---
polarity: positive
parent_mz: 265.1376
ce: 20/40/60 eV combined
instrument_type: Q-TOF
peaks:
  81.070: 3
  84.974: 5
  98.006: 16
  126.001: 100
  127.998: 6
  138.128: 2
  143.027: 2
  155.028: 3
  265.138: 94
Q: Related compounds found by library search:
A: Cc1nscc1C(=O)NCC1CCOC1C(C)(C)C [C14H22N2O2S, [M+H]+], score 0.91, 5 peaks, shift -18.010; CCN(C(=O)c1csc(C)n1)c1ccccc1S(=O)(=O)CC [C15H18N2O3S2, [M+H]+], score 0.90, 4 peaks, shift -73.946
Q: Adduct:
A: [M+H]+
Q: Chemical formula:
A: C14H20N2OS
Q: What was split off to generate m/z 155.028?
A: C8H14
Q: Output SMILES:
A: Cc1nc(C(=O)N2CCC3(CCCCC3)C2)cs1
